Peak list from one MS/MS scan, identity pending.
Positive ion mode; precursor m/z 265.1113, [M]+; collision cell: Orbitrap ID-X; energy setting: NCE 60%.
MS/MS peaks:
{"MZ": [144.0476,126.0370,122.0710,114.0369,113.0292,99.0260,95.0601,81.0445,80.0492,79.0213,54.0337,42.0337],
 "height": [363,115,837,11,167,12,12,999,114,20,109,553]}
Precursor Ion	C12H17N4OS+
Fragments	144.0476 C6H10NOS+, 126.0370 C6H8NS+, 122.0710 C6H8N3+, 113.0292 C5H7NS+
Formula	C12H17N4OS+
Np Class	Alkaloids / Nicotinic acid alkaloids
Name	thiamine
Smiles	c1sc(CCO)c(C)[n+]1Cc1cnc(C)nc1N
